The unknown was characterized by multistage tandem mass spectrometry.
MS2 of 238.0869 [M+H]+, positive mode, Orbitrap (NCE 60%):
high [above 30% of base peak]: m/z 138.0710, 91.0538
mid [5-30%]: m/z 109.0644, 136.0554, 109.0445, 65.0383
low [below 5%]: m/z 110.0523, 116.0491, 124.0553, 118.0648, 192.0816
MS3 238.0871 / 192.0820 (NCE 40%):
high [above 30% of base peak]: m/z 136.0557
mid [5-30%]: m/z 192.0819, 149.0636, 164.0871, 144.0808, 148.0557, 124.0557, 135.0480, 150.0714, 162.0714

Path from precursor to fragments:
C12H13FNO3+, minus CH2O2 gives C11H11FNO+
FORMULA: C12H12FNO3
SMILES: Cc1ccc(N2CC(C(=O)O)CC2=O)c(F)c1
NAME: 1-(2-fluoro-4-methylphenyl)-5-oxopyrrolidine-3-carboxylic acid
